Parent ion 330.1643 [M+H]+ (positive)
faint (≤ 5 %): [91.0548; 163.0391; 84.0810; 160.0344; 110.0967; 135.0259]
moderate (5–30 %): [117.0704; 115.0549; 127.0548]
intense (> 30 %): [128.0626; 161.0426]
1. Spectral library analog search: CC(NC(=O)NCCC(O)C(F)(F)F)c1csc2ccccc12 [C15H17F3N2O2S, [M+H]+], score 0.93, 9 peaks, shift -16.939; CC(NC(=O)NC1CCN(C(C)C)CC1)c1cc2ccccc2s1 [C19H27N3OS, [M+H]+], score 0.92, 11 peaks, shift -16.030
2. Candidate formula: C18H23N3OS
3. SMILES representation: CC(NC(=O)NCC1=CCN(C)CC1)c1cc2ccccc2s1
4. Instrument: Bruker timsTOF Pro 2
5. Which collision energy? 60 eV
6. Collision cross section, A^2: 170.2
